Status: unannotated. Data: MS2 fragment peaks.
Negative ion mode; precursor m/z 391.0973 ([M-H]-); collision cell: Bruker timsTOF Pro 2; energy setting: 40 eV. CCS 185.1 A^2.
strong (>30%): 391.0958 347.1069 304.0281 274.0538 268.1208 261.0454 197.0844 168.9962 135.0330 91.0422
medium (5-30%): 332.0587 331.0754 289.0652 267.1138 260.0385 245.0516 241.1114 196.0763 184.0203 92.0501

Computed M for [M-H]-: 391.0973 + 1.0073 = 392.1046
The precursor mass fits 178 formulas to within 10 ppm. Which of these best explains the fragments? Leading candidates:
C18H20N2O6S +0.9 ppm, 99%
C11H26ClN4O5PS -1.1 ppm, 94%
C18H18ClFN4O3 -1.5 ppm, 92%
C20H17N4O3P +1.9 ppm, 91%
Formula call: C18H20N2O6S | +0.9 ppm | RDBE 10
Fragment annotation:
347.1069 C17H19N2O4S-, loss of carbon dioxide (CO2)
304.0281 C14H10NO5S-, loss of C4H9NO
274.0538 C14H12NO3S-, loss of C4H7NO3
168.9962 C7H5O3S-, loss of C11H14N2O3
135.0330 C7H5NO2-, loss of C11H14NO4S
These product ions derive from COc1ccc(CCNC(C)=O)cc1S(=O)(=O)Nc1ccc(C(=O)O)cc1, molecular formula C18H20N2O6S.
